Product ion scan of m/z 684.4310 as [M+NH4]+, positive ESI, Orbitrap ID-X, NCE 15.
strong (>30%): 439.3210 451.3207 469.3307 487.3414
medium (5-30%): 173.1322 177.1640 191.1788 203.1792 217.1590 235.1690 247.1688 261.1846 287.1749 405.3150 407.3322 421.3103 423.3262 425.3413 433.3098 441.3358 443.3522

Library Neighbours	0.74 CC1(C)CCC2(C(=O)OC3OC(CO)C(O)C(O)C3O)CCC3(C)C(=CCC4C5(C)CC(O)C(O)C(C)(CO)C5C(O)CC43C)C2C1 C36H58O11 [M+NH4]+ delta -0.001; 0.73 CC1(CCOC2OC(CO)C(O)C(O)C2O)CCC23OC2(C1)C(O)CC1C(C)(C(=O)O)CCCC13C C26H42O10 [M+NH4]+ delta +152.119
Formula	C36H58O11
Precursor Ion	C36H62NO11+
Fragments	487.3414 C30H47O5+, 469.3307 C30H45O4+, 451.3207 C30H43O3+, 439.3210 C29H43O3+, 235.1690 C15H23O2+
Np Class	Terpenoids; Triterpenoids; Oleanane triterpenoids
Smiles	CC1(C)CCC2(C(=O)O)CCC3(C)C(=CCC4C5(C)CC(O)C(OC6OC(CO)C(O)C(O)C6O)C(C)(CO)C5C(O)CC43C)C2C1
Name	3-(Hexopyranosyloxy)-2,6,23-trihydroxyolean-12-en-28-oic acid
